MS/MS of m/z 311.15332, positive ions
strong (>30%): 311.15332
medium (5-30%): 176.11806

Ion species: [M+H]+. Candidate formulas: C12H24FN2O4P (+0.9 ppm), C14H22N4O2S (-1.0 ppm), C13H26O6S (+3.3 ppm), C16H23ClN2O2 (+4.0 ppm), C15H23N2O3P (+4.6 ppm); 14 CHNOPSFCl formulas within 5 ppm. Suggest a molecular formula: C14H22N4O2S. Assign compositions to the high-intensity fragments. 176.11806 C10H14N3+. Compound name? N-[1-(4,6-dimethylpyrimidin-2-yl)pyrrolidin-3-yl]-N-methylcyclopropanesulfonamide. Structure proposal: C1CC(N(C)S(=O)(=O)C2CC2)CN1c1nc(C)cc(C)n1. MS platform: Orbitrap ID-X. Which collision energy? 20% (normalized).
